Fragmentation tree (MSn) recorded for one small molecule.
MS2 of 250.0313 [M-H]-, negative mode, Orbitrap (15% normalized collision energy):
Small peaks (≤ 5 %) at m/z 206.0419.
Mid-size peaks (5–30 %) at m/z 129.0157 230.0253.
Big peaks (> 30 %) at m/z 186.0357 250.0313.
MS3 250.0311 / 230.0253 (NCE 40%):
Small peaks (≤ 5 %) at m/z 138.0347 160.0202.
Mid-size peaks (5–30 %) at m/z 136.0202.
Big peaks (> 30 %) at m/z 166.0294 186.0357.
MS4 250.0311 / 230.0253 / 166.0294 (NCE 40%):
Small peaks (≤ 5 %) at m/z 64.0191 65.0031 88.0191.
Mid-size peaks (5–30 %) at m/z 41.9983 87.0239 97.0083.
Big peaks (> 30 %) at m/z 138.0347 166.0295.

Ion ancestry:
C12H6F2NO3-, minus FH gives C12H5FNO3-, minus CHFO2 gives C11H4NO-
Formula	C12H7F2NO3
Smiles	O=C(O)c1ccnc(Oc2ccc(F)cc2F)c1
Name	2-(2,4-difluorophenoxy)pyridine-4-carboxylic acid
